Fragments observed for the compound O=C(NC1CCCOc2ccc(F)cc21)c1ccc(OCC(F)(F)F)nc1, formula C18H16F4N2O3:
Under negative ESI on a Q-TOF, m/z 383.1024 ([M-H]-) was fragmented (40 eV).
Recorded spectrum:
intense [above 30% of base peak]: 76.0200, 99.0069, 111.0256, 163.0565, 176.0336, 219.0396
moderate [5-30%]: 68.9964, 138.0358, 178.0308, 206.0625, 216.0463, 259.0534, 383.1032
faint [below 5%]: 91.0188, 93.0227, 121.0160, 136.0202
